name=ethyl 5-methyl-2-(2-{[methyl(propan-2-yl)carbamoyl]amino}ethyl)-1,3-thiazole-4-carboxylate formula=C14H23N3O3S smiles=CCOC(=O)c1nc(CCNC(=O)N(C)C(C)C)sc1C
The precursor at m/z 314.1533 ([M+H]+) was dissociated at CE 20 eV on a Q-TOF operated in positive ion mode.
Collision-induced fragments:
	241.065 → 100
	213.034 → 4
	198.059 → 6
	195.023 → 35
	152.017 → 2
	74.097 → 2
Ion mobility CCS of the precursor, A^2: 173.8
